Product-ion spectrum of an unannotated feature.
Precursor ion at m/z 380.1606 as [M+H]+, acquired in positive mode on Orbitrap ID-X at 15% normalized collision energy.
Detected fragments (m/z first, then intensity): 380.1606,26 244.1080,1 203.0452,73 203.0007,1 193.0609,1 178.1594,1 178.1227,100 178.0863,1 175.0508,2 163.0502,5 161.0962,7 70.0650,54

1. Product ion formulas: 203.0452 C10H7N2O3+, 178.1227 C11H16NO+, 163.0502 C8H7N2O2+, 161.0962 C11H13O+, 70.0650 C4H8N+
2. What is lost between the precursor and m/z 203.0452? C11H15NO
3. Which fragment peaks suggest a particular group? 70.0650 = pyrrolinium (proline/pyrrolidine immonium)
4. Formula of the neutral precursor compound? C21H21N3O4
5. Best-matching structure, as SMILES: COc1ccc(C2CCCN2C(=O)Cn2c(=O)[nH]c3ccccc3c2=O)cc1
